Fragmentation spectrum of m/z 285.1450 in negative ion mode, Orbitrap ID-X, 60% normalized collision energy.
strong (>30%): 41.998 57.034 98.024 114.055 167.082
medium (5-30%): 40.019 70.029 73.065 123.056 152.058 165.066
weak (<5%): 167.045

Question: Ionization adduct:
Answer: [M-H]-
Question: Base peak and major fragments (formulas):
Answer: 114.055 C5H8NO2-; 57.034 C3H5O-; 41.998 CNO-
Question: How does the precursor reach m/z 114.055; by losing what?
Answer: C8H13NO3
Question: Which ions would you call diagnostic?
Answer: 41.998 = cyanate
Question: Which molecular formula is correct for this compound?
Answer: C13H22N2O5
Question: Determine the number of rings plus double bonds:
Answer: 4
Question: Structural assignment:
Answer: CC(NC(=O)OC(C)(C)C)C(=O)N1CCCC1C(=O)O
Question: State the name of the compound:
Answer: Boc-ala-pro-oh
